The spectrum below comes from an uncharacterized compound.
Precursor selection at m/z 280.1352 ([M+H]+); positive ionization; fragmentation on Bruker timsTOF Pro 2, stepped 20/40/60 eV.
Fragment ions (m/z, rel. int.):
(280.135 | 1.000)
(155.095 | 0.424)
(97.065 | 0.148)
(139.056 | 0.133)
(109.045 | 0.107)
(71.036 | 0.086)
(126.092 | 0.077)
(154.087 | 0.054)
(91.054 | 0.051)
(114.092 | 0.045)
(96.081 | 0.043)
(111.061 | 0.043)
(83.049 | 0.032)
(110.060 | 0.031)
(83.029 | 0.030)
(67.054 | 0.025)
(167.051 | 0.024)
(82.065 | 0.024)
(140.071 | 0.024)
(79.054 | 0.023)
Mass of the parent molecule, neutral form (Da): 279.1271
Main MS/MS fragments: 155.095 C8H13NO2+, 139.056 C8H8FO+, 109.045 C7H6F+, 97.065 C6H9O+, 71.036 C3H5NO+
What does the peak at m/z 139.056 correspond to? C8H8FO+
What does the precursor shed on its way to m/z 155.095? C7H6FO
Which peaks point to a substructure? 109.045 = fluorobenzyl
Proposed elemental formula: C15H18FNO3
Index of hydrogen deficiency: 7
Which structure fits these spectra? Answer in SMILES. Cc1ccc(F)c(OCC(=O)N2CC3(CCOC3)C2)c1
